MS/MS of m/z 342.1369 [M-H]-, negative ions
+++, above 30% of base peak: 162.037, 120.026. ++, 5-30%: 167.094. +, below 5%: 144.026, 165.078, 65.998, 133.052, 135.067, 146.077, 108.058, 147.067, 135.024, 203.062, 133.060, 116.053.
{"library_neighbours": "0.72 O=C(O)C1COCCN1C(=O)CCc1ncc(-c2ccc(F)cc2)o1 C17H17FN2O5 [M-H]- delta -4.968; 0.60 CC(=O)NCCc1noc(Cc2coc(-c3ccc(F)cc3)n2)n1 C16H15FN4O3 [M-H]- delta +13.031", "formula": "C17H18FN5O2", "fragments": "167.094 C7H11N4O-, 165.078 C7H9N4O-, 162.037 C9H5FNO-, 144.026 C9H3FN-, 133.052 C6H5N4-, 65.998 C3NO-", "smiles": "O(C)C1CN(Cc2ncc(-c3cccc(F)c3)o2)CC1c1c[nH]nn1", "instrument": "Bruker timsTOF Pro 2", "collision_energy": "40 eV", "ccs": "179.5"}
